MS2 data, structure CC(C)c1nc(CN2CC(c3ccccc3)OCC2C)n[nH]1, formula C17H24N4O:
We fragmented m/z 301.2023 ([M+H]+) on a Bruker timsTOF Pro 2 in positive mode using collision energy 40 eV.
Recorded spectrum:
```
190.1231 (I=0.552)
181.1452 (I=0.198)
160.1126 (I=0.441)
146.0969 (I=0.739)
139.0988 (I=0.149)
132.0813 (I=0.167)
130.0664 (I=0.175)
129.0702 (I=0.169)
124.0875 (I=1.000)
120.0808 (I=0.203)
119.0736 (I=0.333)
118.0657 (I=0.156)
112.0874 (I=0.589)
105.0705 (I=0.231)
70.0660 (I=0.131)
```
